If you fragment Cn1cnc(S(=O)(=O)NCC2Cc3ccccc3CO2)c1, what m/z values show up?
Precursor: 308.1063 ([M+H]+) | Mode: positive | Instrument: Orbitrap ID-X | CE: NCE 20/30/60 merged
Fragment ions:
  290.0961:100 (C14H16N3O2S+)
  144.0806:74 (C10H10N+)
  308.1067:69 (C14H18N3O3S+)
  163.0171:46
  145.0884:39 (C10H11N+)
  117.0697:35 (C9H9+)
  131.0272:34
  42.0338:24 (C2H4N+)
  129.0697:23 (C10H9+)
  174.0332:20 (C5H8N3O2S+)
  105.0697:16 (C8H9+)
  113.0166:16
  83.0602:14 (C4H7N2+)
  130.0650:10 (C9H8N+)
  129.0116:9 (C4H5N2OS+)
  115.0541:9 (C9H7+)
